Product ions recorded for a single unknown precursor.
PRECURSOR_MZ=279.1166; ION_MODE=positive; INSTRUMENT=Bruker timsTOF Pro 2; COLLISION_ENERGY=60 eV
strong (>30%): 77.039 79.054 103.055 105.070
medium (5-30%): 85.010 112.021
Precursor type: [M+H]+
Formula: C14H18N2O2S
Contained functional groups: amide; lactam; thioether; benzene ring; piperazine
SMILES: Cc1cccc(CSCC(=O)N2CCNC(=O)C2)c1
